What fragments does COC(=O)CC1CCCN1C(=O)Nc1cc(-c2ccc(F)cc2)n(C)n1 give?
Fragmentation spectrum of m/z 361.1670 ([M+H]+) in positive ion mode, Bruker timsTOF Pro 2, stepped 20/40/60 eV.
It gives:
strong (>30%): 128.0715 144.1028 218.0735 361.1683
medium (5-30%): 70.0665 170.0818 192.0939 329.1421
CCS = 186.4
